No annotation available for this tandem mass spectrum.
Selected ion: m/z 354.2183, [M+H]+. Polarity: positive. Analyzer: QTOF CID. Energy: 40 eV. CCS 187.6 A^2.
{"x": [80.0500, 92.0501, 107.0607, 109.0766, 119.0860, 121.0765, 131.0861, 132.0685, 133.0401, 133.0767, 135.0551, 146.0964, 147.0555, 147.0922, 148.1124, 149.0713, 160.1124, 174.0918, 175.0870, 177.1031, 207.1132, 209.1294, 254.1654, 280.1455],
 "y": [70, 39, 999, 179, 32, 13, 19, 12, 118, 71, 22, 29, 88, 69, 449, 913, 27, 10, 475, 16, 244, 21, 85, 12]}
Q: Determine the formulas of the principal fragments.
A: 207.1132 C11H15N2O2+, 175.0870 C10H11N2O+, 149.0713 C8H9N2O+, 148.1124 C10H14N+, 147.0555 C8H7N2O+, 133.0401 C7H5N2O+, 109.0766 C6H9N2+, 107.0607 C6H7N2+
Q: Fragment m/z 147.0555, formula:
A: C8H7N2O+
Q: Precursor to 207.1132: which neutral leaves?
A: C10H13N
Q: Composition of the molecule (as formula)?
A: C21H27N3O2
Q: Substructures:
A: amide; methoxy; tertiary amine; benzene ring; pyridine
Q: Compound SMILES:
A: COC(C)CC(=O)Nc1ncccc1CN1CCc2ccccc2CC1
Q: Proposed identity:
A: 3-methoxy-N-{3-[(2,3,4,5-tetrahydro-1H-3-benzazepin-3-yl)methyl]pyridin-2-yl}butanamide
